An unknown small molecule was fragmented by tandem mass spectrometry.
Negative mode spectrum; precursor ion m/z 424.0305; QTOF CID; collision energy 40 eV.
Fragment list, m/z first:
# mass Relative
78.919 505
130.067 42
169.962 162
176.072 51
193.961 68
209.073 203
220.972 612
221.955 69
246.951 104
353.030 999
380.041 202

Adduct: [M-H]-
Formula: C20H16BrN3O3
Smiles: O=C(O)C1Cc2ccccc2CN1C(=O)c1cnn(-c2ccc(Br)cc2)c1
